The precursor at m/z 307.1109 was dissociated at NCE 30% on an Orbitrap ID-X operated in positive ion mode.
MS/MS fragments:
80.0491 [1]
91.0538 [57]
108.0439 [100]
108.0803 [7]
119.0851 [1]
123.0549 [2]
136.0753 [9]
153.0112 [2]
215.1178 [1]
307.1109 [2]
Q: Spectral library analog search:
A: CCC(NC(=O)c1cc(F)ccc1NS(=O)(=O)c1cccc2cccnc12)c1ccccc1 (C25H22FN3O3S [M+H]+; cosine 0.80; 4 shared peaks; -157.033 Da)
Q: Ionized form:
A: [M+H]+
Q: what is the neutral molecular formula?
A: C15H18N2O3S
Q: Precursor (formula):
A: C15H19N2O3S+
Q: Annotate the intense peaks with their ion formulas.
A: 136.0753 C8H10NO+; 108.0439 C6H6NO+; 91.0538 C7H7+
Q: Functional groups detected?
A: sulfonamide; benzene ring; pyridine
Q: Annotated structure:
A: CCOc1ncccc1CNS(=O)(=O)Cc1ccccc1
Q: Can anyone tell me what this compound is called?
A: N-[(2-ETHOXYPYRIDIN-3-YL)METHYL]-1-PHENYLMETHANESULFONAMIDE
